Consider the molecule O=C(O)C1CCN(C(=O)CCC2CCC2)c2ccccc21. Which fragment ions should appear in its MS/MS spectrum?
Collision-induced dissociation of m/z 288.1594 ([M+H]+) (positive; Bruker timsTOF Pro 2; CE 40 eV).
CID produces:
big peaks, over 30%: m/z 132.082 [C9H10N+]
mid-size peaks, 5 to 30%: m/z 117.058 [C8H7N+]
small peaks, up to 5%: m/z 91.055 [C7H7+]; 93.071 [C7H9+]; 115.055 [C9H7+]; 130.066 [C9H8N+]
CCS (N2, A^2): 167.0
